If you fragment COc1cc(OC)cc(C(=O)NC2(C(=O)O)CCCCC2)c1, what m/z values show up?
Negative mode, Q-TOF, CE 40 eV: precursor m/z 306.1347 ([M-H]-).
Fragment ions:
> 262.143 0.062 C15H20NO3-
> 232.096 0.073
> 137.061 0.752 C8H9O2-
> 122.038 1.000 C7H6O2-
Ion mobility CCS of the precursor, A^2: 179.9
